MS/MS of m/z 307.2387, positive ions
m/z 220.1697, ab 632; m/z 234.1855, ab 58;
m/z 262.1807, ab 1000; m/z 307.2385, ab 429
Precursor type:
[M+H]+
Formulas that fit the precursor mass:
C11H30N8S (0.0 ppm), C15H31FN2O3 (-1.5 ppm), C18H30N2O2 (+2.3 ppm), C15H34N2O2S (-8.7 ppm), C13H28F2N6 (-9.6 ppm); 9 CHNOPSFCl formulas within 10 ppm
What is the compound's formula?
C18H30N2O2
Major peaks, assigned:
262.1807 C16H24NO2+; 234.1855 C15H24NO+; 220.1697 C14H22NO+
Name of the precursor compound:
N-ethyl-2-{3-[(ethylcarbamoyl)methyl]adamantan-1-yl}acetamide
Inferred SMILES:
CCNC(=O)CC12CC3CC(C1)CC(CC(=O)NCC)(C3)C2
Instrument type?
Bruker timsTOF Pro 2
Energy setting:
20 eV
Collision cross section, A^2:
177.1
